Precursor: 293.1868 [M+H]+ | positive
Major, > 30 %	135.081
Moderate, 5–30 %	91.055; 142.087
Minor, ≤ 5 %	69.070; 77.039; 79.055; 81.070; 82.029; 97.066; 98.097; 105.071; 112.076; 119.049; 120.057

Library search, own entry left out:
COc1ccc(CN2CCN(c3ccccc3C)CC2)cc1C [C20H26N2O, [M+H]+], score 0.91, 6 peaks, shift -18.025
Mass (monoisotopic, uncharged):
292.1787
What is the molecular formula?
C16H24N2O3
Anyone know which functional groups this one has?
alcohol; methoxy; urea; benzene ring; pyrrolidine
Canonical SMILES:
COc1ccc(CNC(=O)N2CC(C)C(CO)C2)cc1C
What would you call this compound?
(3S,4S)-3-(hydroxymethyl)-N-[(4-methoxy-3-methylphenyl)methyl]-4-methylpyrrolidine-1-carboxamide
Instrument:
Bruker timsTOF Pro 2
Energy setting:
40 eV
CCS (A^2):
174.7
